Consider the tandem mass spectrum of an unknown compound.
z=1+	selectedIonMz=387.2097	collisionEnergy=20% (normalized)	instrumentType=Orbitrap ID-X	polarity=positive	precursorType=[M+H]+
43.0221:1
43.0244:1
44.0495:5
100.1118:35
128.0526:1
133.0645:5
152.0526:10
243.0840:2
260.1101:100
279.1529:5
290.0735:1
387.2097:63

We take [M+H]+, so the intact neutral weighs 387.2097 - 1.0073 = 386.2024 Da.
Elemental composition C22H30N2O2S (-1.0 ppm, RDBE 9), picked from 35 formulas within 5 ppm.
Fragments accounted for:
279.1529 C15H23N2OS+, loss of C7H8O
260.1101 C15H18NOS+, loss of C7H13NO
152.0526 C8H10NS+, loss of C14H21NO2
100.1118 C6H14N+, loss of C16H17NO2S
44.0495 C2H6N+, loss of C20H25NO2S
Matched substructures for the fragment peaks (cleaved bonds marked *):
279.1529 *CC1c2ccsc2CCN1C(=O)CNCC(C)CC
260.1101 *N1CCc2sccc2C1COc1cccc(C)c1
152.0526 *CC1c2ccsc2CCN1*
100.1118 *CNCC(C)CC
Chemical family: Carboxylic acids and derivatives / Amino acids, peptides, and analogues
The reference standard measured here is RU-SKI 43, C22H30N2O2S, CCC(C)CNCC(=O)N1CCc2sccc2C1COc1cccc(C)c1.
